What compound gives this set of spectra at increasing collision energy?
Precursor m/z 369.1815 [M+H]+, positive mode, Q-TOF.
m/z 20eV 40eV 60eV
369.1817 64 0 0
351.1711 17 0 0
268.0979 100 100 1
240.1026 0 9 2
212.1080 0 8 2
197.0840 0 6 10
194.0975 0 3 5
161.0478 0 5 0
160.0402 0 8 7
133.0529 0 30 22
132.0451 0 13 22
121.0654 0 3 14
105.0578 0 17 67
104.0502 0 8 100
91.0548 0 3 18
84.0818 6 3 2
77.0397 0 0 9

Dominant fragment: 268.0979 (C16H14NO3+) at low energy, 104.0502 (C7H6N+) at high energy.
Major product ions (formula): 351.1711 C21H23N2O3+, 268.0979 C16H14NO3+, 197.0840 C13H11NO+, 133.0529 C8H7NO+, 132.0451 C8H6NO+, 121.0654 C8H9O+, 105.0578 C7H7N+, 104.0502 C7H6N+
What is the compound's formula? C21H24N2O4
Top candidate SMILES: Cc1cccc(OCC(=O)Nc2cccc(C(=O)N3CCCC(O)C3)c2)c1
Name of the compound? N-[3-(3-hydroxypiperidine-1-carbonyl)phenyl]-2-(3-methylphenoxy)acetamide
